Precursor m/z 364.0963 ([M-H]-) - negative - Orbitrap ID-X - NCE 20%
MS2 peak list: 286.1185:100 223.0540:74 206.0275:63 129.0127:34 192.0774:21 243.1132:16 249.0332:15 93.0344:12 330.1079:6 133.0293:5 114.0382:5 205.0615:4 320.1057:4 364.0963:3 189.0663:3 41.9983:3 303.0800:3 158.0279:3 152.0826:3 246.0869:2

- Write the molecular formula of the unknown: C16H19N3O5S
- Top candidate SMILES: CC1(C)SC2C(NC(=O)C(N)c3ccc(O)cc3)C(=O)N2C1C(=O)O
- Which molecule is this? amoxicillin
